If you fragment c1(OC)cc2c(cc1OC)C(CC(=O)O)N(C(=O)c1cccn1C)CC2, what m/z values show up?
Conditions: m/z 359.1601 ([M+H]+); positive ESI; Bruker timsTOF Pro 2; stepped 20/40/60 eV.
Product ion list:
<5%: 234.1140 [C13H16NO3+]; 260.0909 [C14H14NO4+]; 341.1498 [C19H21N2O4+]. 5-30%: 80.0505 [C5H6N+]; 192.1023 [C11H14NO2+]; 216.1024 [C13H14NO2+]; 299.1393 [C17H19N2O3+]. >30%: 108.0452 [C6H6NO+].
Ion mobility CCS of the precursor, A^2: 186.7
